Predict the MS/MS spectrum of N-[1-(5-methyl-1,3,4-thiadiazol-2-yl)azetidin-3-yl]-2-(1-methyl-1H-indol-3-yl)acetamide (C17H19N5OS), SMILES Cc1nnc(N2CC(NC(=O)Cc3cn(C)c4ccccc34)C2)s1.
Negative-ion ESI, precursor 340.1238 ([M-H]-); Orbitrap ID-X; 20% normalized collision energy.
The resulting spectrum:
57.975 (13) | 99.002 (26) | 169.055 (11) | 340.123 (100)
